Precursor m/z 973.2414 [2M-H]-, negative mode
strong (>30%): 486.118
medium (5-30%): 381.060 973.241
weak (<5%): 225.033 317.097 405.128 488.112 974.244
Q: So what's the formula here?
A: C23H25N3O5S2
Q: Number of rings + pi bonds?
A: 13
Q: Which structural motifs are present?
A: amide, sulfonamide, benzene ring
Q: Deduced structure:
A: Cc1ccc(S(=O)(=O)NCc2ccccc2)cc1C(=O)NC(C)c1ccc(S(N)(=O)=O)cc1
Q: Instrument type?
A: Bruker timsTOF Pro 2
Q: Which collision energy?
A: stepped 20/40/60 eV
Q: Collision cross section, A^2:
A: 282.6
